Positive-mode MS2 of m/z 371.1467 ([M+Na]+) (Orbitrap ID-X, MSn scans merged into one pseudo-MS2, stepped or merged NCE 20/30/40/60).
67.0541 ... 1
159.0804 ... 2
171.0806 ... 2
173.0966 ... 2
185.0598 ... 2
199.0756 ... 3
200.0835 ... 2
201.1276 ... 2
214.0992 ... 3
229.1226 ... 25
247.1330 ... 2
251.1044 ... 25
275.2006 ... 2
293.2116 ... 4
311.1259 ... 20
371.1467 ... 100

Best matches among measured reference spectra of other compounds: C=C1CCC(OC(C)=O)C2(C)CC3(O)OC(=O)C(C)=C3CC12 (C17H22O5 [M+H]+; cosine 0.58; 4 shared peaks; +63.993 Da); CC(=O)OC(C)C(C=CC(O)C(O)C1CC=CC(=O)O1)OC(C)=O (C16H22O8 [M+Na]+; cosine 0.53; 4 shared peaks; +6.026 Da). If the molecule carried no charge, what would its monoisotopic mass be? 348.1573. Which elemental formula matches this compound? C19H24O6. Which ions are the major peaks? 311.1259 C17H20NaO4+; 251.1044 C15H16NaO2+; 229.1226 C15H17O2+. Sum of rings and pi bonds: 8. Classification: Prenol lipids / Sesquiterpenoids. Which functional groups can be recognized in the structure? ester, ketone, furan. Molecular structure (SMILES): CC(=O)OC1CCC(C)C2(C)C(OC(C)=O)c3c(C)coc3C(=O)C12.
